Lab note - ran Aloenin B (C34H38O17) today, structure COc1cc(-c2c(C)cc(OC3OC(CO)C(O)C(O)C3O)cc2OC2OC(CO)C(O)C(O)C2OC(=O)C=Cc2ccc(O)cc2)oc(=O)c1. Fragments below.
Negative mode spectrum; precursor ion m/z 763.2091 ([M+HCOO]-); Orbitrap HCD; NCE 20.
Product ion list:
# MZ  Rel. Int.  Annotation
145.029  0.07  C9H5O2-
163.039  0.26  C9H7O3-
247.060  0.43  C13H11O5-
307.081  1.00  C15H15O7-
391.103  0.03  C19H19O9-
409.113  0.75  C19H21O10-
555.150  0.50  C28H27O12-
717.203  0.22  C34H37O17-
